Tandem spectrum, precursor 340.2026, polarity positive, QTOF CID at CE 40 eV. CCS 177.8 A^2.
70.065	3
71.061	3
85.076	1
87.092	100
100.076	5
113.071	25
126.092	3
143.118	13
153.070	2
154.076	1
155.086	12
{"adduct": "[M+H]+", "neutral_mass": "339.1947", "candidate_formulas": "C13H25N9S (-0.1 ppm), C20H25N3O2 (+1.9 ppm), C17H29ClF3N (+3.7 ppm), C13H30FN5S2 (+7.8 ppm), C13H30N3O5P (+8.9 ppm); 29 CHNOPSFCl formulas within 10 ppm", "formula": "C20H25N3O2", "precursor_ion": "C20H26N3O2+", "fragments": "143.118 C7H15N2O+, 113.071 C5H9N2O+, 87.092 C4H11N2+", "smiles": "CCC(=O)N1CCN(C(=O)NCCc2cccc3ccccc23)CC1"}
